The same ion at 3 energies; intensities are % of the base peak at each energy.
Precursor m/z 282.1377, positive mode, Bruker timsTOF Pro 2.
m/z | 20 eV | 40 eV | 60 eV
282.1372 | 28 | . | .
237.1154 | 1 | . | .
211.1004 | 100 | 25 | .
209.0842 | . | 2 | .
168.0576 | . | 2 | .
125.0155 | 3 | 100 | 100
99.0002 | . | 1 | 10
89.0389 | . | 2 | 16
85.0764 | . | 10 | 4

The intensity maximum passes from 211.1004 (C11H16ClN2+) at low energy to 125.0155 (C7H6Cl+) at high energy.
Q: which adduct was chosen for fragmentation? [M+H]+
Which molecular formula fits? C14H20ClN3O
Any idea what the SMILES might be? CC(N)C(=O)N1CCN(Cc2cccc(Cl)c2)CC1
